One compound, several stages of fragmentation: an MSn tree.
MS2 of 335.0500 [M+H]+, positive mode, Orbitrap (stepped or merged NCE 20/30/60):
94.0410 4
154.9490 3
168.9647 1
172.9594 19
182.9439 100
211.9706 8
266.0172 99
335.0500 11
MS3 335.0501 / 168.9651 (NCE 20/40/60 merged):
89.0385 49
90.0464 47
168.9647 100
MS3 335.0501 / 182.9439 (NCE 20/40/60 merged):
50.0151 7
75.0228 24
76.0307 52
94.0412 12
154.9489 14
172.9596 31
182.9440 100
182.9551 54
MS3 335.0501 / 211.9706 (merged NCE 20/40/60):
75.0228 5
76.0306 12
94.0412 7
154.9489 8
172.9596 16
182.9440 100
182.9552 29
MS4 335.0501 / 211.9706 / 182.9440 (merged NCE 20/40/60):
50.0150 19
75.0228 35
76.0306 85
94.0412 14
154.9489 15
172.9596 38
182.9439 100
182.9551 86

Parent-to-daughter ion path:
C14H16BrN4O+, minus C7H12N4 gives C7H4BrO+
C14H16BrN4O+, minus C6H9N3 gives C8H7BrNO+, minus CH3N gives C7H4BrO+
formula	C14H15BrN4O
smiles	O=C(c1cccc(Br)c1)N1CCC(n2ccnn2)CC1
